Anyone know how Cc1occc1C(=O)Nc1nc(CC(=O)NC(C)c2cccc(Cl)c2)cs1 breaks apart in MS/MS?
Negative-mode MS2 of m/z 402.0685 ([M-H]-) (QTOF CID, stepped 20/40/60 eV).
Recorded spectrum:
up to 5%: 187.0515. 5 to 30%: 113.0179 [C4H5N2S-]	141.0018. over 30%: 149.0358	221.0392 [C10H9N2O2S-]	402.0684 [C19H17ClN3O3S-].
CCS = 196.3
